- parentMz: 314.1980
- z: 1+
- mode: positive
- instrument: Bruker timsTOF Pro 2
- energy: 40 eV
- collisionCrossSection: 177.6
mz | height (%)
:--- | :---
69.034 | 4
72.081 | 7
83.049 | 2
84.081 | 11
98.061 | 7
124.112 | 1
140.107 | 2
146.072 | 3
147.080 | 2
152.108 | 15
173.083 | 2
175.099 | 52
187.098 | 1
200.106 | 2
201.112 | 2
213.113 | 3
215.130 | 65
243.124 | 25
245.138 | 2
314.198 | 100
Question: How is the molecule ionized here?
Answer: [M+H]+
Question: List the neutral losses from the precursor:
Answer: C4H9N (pyrrolidine) to 243.124
Question: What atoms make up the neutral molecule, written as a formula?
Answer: C17H23N5O
Question: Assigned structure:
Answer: c1(C)nn(C)c2nccc(N3CCC(C(=O)N4CCCC4)C3)c12
Question: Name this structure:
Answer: 1-{1,3-dimethyl-1H-pyrazolo[3,4-b]pyridin-4-yl}-3-(pyrrolidine-1-carbonyl)pyrrolidine
